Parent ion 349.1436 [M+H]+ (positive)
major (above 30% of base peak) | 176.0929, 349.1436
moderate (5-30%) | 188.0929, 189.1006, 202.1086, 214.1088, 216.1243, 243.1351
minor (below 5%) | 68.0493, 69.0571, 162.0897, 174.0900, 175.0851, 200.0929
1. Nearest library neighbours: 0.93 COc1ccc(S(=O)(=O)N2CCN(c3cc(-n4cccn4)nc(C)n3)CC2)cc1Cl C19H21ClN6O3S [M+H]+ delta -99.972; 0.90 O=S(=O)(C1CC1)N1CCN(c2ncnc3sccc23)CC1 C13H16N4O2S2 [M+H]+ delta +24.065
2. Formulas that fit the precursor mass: C22H20O4 (+0.5 ppm), C15H20N6O2S (-1.5 ppm), C12H26F2N2O3S2 (+3.0 ppm), C12H26FO8P (+4.0 ppm); 41 CHNOPSFCl formulas within 5 ppm
3. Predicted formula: C15H20N6O2S
4. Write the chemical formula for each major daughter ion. 202.1086 C10H12N5+, 188.0929 C9H10N5+, 176.0929 C8H10N5+
5. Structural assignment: Cc1cnn(-c2cc(N3CCN(S(=O)(=O)C4CC4)CC3)ncn2)c1
6. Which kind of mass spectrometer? Orbitrap ID-X
7. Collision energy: NCE 45
